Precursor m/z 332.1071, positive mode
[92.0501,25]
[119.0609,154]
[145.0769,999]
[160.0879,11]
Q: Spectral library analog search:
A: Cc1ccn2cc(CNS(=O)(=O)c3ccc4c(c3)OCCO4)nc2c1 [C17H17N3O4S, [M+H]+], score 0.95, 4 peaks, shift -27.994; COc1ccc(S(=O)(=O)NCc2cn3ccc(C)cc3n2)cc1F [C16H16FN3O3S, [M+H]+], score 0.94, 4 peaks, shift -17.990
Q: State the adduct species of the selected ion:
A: [M+H]+
Q: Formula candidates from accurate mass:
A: C16H17N3O3S (+2.3 ppm), C15H22ClNO3S (-3.2 ppm), C12H23ClFNO4S (-6.7 ppm), C13H13N7O4 (-9.3 ppm), C13H18F5NOS (-9.4 ppm); 67 CHNOPSFCl formulas within 10 ppm
Q: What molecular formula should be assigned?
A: C16H17N3O3S
Q: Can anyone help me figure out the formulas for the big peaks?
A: 145.0769 C9H9N2+; 119.0609 C7H7N2+
Q: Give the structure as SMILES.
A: COc1ccc(S(=O)(=O)NCc2cn3ccc(C)cc3n2)cc1
Q: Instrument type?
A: Bruker timsTOF Pro 2
Q: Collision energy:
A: 40 eV
Q: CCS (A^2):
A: 179.3
